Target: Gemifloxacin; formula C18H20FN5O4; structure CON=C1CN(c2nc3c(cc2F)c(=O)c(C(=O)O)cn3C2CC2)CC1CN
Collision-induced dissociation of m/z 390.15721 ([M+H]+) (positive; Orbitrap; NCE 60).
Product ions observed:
m/z=56.04937 i=100 ann=C3H6N+
m/z=83.06015 i=62 ann=C4H7N2+
m/z=95.06018 i=23 ann=C5H7N2+
m/z=175.06649 i=25 ann=C10H8FN2+
m/z=204.05665 i=29 ann=C10H7FN3O+
m/z=217.06454 i=16
m/z=217.10083 i=16
m/z=225.07677 i=21
m/z=230.07220 i=18 ann=C12H9FN3O+
m/z=232.08788 i=40 ann=C12H11FN3O+
m/z=238.09700 i=14
m/z=244.07567 i=20
m/z=251.09225 i=21 ann=C14H11N4O+
m/z=265.10789 i=27 ann=C15H13N4O+
m/z=276.07762 i=30 ann=C13H11FN3O3+
m/z=313.13299 i=16
